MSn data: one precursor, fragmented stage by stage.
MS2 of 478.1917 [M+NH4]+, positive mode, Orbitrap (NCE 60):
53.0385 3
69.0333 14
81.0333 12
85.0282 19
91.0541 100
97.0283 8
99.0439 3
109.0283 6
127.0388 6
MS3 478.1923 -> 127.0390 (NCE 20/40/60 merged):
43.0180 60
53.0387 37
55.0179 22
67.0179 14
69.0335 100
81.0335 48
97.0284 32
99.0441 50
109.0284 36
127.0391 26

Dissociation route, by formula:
C20H32NO12+ -(C14H25NO9)-> C6H7O3+
Question: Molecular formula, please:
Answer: C20H28O12
Question: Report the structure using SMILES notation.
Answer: O=C(Cc1ccccc1)OCC1OC(OC2OC(CO)C(O)C(O)C2O)C(O)C(O)C1O
